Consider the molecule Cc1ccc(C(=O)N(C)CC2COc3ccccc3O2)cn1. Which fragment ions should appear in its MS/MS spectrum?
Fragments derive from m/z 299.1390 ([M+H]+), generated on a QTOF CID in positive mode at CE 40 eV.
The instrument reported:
high: m/z 120.045 [C7H6NO+]	122.061 [C7H8NO+]	92.050 [C6H6N+]	191.119 [C11H15N2O+]
mid: m/z 149.072 [C8H9N2O+]	94.065 [C6H8N+]
low: m/z 151.087 [C8H11N2O+]	70.066 [C4H8N+]
CCS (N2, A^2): 161.7
